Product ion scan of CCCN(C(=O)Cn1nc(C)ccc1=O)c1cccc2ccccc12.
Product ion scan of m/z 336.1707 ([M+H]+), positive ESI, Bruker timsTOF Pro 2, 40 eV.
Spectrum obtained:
strong (>30%): 123.0557 [C6H7N2O+]
medium (5-30%): 151.0505 [C7H7N2O2+] 95.0605 [C5H7N2+]
weak (<5%): 105.0448 [C6H5N2+]
Ion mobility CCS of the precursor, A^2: 177.2
